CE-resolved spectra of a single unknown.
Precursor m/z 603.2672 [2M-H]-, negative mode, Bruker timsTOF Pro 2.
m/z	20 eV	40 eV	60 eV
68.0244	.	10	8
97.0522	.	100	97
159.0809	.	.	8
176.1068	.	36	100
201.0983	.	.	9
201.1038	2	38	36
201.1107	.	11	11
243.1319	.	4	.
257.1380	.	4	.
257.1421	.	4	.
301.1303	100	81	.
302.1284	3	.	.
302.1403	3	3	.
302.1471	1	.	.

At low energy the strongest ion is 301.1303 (C15H17N4O3-), but at high energy 176.1068 (C11H14NO-) outgrows it.
Major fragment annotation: 301.1303 C15H17N4O3-, 176.1068 C11H14NO-, 97.0522 C3H5N4-, 68.0244 C2H2N3-
Assigned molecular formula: C15H18N4O3
What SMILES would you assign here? CC(C)(CC(=O)Nc1ncn(CC(=O)O)n1)c1ccccc1
